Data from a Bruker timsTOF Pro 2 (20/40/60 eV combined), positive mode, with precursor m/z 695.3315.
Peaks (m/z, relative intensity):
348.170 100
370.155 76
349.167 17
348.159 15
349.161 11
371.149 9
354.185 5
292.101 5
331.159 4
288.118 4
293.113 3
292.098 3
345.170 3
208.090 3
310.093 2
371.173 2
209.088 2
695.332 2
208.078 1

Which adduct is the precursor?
[2M+H]+
Which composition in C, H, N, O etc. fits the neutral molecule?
C21H21N3O2
Annotated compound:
N-methyl-N-(6-phenylpyridazin-3-yl)-2-(propan-2-yloxy)benzamide
In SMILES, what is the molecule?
CC(C)Oc1ccccc1C(=O)N(C)c1ccc(-c2ccccc2)nn1
